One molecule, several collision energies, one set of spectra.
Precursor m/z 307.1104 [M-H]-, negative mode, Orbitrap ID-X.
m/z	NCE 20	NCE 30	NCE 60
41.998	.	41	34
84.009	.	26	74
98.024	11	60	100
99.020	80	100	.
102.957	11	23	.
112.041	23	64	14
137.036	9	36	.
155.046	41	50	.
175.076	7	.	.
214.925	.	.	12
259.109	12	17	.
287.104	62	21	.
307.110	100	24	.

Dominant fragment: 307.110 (C15H16FN2O4-) at low energy, 98.024 (C4H4NO2-) at high energy.
Product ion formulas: 287.104 C15H15N2O4-; 259.109 C14H15N2O3-; 155.046 C6H7N2O3-; 137.036 C6H5N2O2-; 112.041 C5H6NO2-; 99.020 C3H3N2O2-; 98.024 C4H4NO2-; 84.009 C3H2NO2-
Formula: C15H17FN2O4
Structure, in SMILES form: c1ccc(C(CNC(=O)CN2C(=O)CCC2=O)OC)cc1F
